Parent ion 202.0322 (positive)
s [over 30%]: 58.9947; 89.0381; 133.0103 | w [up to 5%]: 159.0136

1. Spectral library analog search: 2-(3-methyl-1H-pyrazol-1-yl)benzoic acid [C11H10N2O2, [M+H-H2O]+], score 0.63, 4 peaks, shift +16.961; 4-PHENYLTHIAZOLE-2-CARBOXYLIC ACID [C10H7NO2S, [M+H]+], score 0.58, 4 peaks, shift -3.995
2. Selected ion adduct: [M+H-H2O]+
3. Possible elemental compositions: C5H8F3NO5 (+0.1 ppm), C11H9NO2S (+0.4 ppm), C9H3F2N5 (-0.7 ppm), C6H12F3NS2 (-3.8 ppm), C6H10ClN5S (+4.3 ppm); 6 CHNOPSFCl formulas within 5 ppm
4. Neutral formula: C11H9NO2S
5. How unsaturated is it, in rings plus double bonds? 8
6. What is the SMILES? Cc1nc(C(=O)O)c(-c2ccccc2)s1
7. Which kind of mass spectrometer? Orbitrap ID-X
8. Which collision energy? NCE 60%
